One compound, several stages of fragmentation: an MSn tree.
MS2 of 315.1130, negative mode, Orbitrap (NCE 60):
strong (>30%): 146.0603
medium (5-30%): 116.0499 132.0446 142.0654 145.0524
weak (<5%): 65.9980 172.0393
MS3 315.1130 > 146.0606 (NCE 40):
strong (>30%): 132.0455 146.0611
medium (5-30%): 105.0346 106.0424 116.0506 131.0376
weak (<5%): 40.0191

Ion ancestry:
C20H15N2O2- -(C11H7NO)-> C9H8NO-
adduct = [M-H]-
formula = C20H16N2O2
smiles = Cc1ccc2onc(CC(=O)Nc3ccc4ccccc4c3)c2c1
